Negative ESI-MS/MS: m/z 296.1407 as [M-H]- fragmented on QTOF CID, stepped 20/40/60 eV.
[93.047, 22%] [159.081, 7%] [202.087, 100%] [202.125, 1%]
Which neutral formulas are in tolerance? C8H21FN7O2P (+0.5 ppm), C17H19N3O2 (+0.8 ppm), C11H25Cl2N5 (-2.4 ppm), C14H23ClF3N (+2.9 ppm), C11H24ClN3O4 (+8.2 ppm); 23 CHNOPSFCl formulas within 10 ppm
Which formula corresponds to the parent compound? C17H19N3O2
Which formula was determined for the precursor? C17H18N3O2-
Key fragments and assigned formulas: 202.087 C12H12NO2-; 159.081 C11H11O-; 93.047 C5H5N2-
Write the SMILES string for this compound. Cc1ccc(C)c2c(C)c(C(=O)NC(C)c3ncc[nH]3)oc12
